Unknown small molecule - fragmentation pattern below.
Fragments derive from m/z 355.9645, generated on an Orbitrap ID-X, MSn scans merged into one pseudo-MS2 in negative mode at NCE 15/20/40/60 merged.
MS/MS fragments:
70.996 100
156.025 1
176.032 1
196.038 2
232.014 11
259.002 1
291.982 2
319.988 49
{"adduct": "[M+Cl]-", "formula": "C11H7ClF3N3OS", "smiles": "Cc1nnsc1C(=O)Nc1cc(C(F)(F)F)ccc1Cl"}
